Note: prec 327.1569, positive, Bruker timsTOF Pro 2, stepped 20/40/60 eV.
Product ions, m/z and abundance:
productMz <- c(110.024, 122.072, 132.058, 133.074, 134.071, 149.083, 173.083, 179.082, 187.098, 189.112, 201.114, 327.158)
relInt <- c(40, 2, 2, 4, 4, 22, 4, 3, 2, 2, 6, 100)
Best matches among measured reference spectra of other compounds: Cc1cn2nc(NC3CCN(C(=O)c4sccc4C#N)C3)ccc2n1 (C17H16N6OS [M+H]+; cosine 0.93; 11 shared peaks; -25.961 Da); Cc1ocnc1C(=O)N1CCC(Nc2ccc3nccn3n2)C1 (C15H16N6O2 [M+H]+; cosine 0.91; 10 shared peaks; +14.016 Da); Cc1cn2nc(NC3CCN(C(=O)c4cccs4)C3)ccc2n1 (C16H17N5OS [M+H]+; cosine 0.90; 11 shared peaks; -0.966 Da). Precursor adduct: [M+H]+. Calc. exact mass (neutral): 326.1491. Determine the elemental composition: C16H18N6O2. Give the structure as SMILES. Cc1cn2nc(NC3CCN(C(=O)c4ncoc4C)C3)ccc2n1.
